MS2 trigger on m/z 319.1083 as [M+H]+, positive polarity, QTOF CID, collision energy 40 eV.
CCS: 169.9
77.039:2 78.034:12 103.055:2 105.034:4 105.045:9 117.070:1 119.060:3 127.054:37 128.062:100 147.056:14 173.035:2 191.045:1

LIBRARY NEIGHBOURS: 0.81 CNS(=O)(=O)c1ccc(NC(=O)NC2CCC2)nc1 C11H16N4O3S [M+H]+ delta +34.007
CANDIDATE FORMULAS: C19H14N2O3 (+1.8 ppm), C9H20F2N4O2S2 (+4.6 ppm), C10H21Cl2FN4O2 (-4.8 ppm), C17H13F3N2O (+9.5 ppm); 69 CHNOPSFCl formulas within 10 ppm
FORMULA: C19H14N2O3
FRAGMENTS: 147.056 C8H7N2O+; 128.062 C10H8+; 127.054 C10H7+; 119.060 C7H7N2+
GROUPS: ester, benzene ring, pyridine, pyrimidine, alkyne
SMILES: c1nc2ccccn2c(=O)c1C(=O)OCCC#Cc1ccccc1
NAME: 4-phenylbut-3-yn-1-yl 4-oxo-4H-pyrido[1,2-a]pyrimidine-3-carboxylate
